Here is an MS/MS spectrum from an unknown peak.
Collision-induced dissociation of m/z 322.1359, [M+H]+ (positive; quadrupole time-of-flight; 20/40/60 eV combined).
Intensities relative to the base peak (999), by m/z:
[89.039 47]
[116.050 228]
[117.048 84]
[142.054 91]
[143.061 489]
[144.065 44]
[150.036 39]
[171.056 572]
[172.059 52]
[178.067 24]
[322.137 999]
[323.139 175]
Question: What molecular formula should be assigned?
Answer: C19H16FN3O
Question: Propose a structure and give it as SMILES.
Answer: O=C(c1cccc(-n2cccn2)c1)N1CCCc2cc(F)ccc21
